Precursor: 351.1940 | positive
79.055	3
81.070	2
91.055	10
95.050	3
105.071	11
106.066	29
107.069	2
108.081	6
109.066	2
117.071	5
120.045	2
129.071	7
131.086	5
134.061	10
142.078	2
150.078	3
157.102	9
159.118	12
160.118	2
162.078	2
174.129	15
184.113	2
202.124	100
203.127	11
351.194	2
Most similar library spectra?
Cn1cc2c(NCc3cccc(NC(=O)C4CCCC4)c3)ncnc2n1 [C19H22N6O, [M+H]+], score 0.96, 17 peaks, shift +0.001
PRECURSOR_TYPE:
[M+H]+
Uncharged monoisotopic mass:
350.1855
Formula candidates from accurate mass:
C8H25ClF2N10O (-0.6 ppm), C17H27N4O2P (-1.3 ppm), C19H22N6O (+3.5 ppm), C16H32ClN2O2P (-6.5 ppm); 40 CHNOPSFCl formulas within 10 ppm
Formula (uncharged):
C19H22N6O
Annotate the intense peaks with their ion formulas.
202.124 C13H16NO+, 174.129 C12H16N+, 106.066 C7H8N+
2D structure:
Cn1ncc2c(NCc3cccc(NC(=O)C4CCCC4)c3)ncnc21
Which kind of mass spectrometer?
Bruker timsTOF Pro 2
Collision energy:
40 eV
